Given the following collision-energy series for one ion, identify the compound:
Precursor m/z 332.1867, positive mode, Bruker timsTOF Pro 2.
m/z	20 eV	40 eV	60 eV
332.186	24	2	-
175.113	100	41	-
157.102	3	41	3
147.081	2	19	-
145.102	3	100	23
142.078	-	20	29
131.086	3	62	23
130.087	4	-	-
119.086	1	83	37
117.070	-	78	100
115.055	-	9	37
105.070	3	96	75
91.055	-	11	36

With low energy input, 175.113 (C12H15O+) is the prominent product ion; with high energy input, 117.070 (C9H9+) is.
1. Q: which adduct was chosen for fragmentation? [M+H]+
2. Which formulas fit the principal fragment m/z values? 175.113 C12H15O+; 157.102 C12H13+; 147.081 C10H11O+; 145.102 C11H13+; 142.078 C11H10+; 131.086 C10H11+; 119.086 C9H11+; 117.070 C9H9+
3. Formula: C19H25NO4
4. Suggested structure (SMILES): Cc1ccc(C2(C(=O)N3CCC(C(=O)O)CC3)CCOCC2)cc1
